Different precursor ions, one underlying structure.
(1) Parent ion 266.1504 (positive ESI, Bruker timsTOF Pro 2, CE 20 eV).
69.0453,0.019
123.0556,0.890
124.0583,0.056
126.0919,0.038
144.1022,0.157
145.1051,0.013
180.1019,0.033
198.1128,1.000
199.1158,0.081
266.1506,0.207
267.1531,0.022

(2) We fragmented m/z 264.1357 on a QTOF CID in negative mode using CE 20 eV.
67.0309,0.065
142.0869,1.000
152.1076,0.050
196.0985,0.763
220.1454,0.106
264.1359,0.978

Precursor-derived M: 265.1431 from 266.1504 as [M+H]+; 265.1430 from 264.1357 as [M-H]-.
1. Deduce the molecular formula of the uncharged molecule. C13H19N3O3
2. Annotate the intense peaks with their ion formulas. from the [M-H]- precursor, 220.1454 C12H18N3O-, 196.0985 C10H14NO3-, 152.1076 C9H14NO-, 142.0869 C7H12NO2-, 67.0309 C3H3N2-
3. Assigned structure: CC1CC(C(=O)O)CCN1C(=O)CCn1cccn1
